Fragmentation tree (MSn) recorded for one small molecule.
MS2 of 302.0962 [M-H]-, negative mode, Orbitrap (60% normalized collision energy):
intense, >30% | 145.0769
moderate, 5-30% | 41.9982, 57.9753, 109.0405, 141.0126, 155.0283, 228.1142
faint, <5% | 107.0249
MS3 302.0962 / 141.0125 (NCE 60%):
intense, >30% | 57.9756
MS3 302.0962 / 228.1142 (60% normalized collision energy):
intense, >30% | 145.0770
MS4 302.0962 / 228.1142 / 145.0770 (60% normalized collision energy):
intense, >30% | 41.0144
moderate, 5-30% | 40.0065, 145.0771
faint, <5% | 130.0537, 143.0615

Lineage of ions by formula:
C15H16N3O2S-, minus C10H11NO gives C5H5N2OS-
Formula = C15H17N3O2S
Smiles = c1(C)cc(=O)nc(SCC(=O)Nc2cc(C)ccc2C)[nH]1
